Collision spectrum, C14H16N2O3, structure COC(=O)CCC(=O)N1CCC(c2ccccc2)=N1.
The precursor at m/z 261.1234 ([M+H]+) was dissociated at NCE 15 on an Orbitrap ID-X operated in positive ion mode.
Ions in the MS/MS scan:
mass/charge,RelativeIntensity (%),annotation
115.0387,7,C5H7O3+
130.0649,27,C9H8N+
147.0914,9,C9H11N2+
229.0971,100,C13H13N2O2+
261.1235,15,C14H17N2O3+
